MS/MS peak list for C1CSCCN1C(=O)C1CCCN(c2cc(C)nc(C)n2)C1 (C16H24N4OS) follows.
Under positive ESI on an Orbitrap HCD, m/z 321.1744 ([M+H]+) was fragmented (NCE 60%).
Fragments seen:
mass | 67.0538 | 94.0648 | 116.0522 | 125.0704 | 136.0865 | 137.0947 | 162.1024 | 190.1335 | 200.1189 | 218.1286 | 321.1746
Height | 16 | 11 | 18 | 35 | 25 | 15 | 25 | 100 | 12 | 50 | 83
